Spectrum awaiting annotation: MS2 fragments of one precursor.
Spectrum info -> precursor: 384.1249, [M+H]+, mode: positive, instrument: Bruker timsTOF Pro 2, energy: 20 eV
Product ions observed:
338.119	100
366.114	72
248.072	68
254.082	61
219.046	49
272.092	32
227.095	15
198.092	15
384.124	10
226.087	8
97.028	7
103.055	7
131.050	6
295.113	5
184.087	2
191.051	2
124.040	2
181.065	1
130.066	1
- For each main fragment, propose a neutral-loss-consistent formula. 366.114 C21H17FNO4+, 338.119 C20H17FNO3+, 254.082 C15H12NO3+, 248.072 C13H11FNO3+, 219.046 C12H8FO3+
- Predicted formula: C21H18FNO5
- double_bond_equivalents: 13
- Functional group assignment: carboxylic acid; amide; benzene ring; furan; aryl fluoride
- Predicted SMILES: O=C(NCC(C(=O)O)c1ccccc1)c1ccc(COc2ccc(F)cc2)o1
